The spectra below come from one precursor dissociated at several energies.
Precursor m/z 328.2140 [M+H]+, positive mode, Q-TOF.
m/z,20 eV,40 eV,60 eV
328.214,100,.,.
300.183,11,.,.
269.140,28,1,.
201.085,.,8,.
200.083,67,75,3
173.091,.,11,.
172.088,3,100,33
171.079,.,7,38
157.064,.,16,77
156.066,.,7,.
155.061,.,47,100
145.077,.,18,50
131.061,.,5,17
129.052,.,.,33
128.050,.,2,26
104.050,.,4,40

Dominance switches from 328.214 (C18H26N5O+) to 155.061 (C10H7N2+) across the collision energy range.
Which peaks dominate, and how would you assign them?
300.183 C16H22N5O+; 269.140 C15H17N4O+; 200.083 C11H10N3O+; 172.088 C10H10N3+; 157.064 C11H9O+; 155.061 C10H7N2+; 145.077 C9H9N2+; 131.061 C8H7N2+
Which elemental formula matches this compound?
C18H25N5O
Structure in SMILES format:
CCN(C)C1CCN(C(=O)c2cccc(Nc3cnn(C)c3)c2)C1
